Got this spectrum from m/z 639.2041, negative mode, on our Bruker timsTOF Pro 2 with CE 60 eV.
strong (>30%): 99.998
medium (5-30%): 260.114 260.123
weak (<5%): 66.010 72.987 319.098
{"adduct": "[2M-H]-", "formula": "C13H16N6O2S", "smiles": "O=C(NCc1cccnc1N1CCOCC1)Nc1nncs1"}
